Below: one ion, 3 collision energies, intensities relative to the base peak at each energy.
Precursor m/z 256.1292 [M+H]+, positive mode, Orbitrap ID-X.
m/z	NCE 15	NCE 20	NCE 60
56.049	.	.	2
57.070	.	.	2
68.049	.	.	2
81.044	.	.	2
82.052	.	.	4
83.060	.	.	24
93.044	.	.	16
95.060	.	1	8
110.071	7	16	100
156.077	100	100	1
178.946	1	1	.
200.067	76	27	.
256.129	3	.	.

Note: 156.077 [C6H10N3O2+] is the top peak at low CE, replaced by 110.071 [C5H8N3+] once the energy is high.
{"formula": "C11H17N3O4", "smiles": "CC(C)(C)OC(=O)NC(Cc1cnc[nH]1)C(=O)O", "name": "Boc-His-OH"}
